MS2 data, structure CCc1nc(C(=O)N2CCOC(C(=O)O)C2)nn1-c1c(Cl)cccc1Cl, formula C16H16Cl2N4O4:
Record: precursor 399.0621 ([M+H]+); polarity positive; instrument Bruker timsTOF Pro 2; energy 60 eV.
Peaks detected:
132.9615:334
144.9615:223 <C6H3Cl2+>
149.9984:21
172.9678:155
184.9676:999
212.9626:83
268.0047:235 <C11H8Cl2N3O+>
CCS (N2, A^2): 184.8
